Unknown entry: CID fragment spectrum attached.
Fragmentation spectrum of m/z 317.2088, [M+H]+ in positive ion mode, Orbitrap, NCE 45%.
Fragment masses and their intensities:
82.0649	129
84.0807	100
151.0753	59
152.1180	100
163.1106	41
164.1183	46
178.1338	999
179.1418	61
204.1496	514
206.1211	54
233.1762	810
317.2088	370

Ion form [M+H]+; neutral M computed as 317.2088 - 1.0073 = 316.2015.
Mass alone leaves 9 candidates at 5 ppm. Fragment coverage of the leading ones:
C8H26ClFN10 +0.2 ppm, 40%
C16H24N6O +1.2 ppm, 96%
C13H25FN6O2 -2.5 ppm, 53%
C14H29N4O2P -4.1 ppm, 55%
C15H29ClN4O -4.6 ppm, 15%
With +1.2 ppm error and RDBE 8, C16H24N6O fits the fragments better than the alternatives.
Main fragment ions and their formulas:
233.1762 C13H21N4+, loss of C3H4N2O
204.1496 C12H18N3+, loss of C4H7N3O
179.1418 C10H17N3+, loss of C6H8N3O
178.1338 C10H16N3+, loss of C6H9N3O
164.1183 C9H14N3+, loss of C7H11N3O
152.1180 C8H14N3+, loss of C8H11N3O
84.0807 C5H10N+, loss of C11H15N5O
82.0649 C5H8N+, loss of C11H17N5O
Product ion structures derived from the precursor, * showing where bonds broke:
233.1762 *CN1CCN(c2cc(C(C)(C)C)ncn2)CC1
204.1496 *CCN(CC*)c1cc(C(C)(C)C)ncn1
152.1180 *N(*)c1cc(C(C)(C)C)ncn1
Best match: Cc1noc(CN2CCN(c3cc(C(C)(C)C)ncn3)CC2)n1 [C16H24N6O]
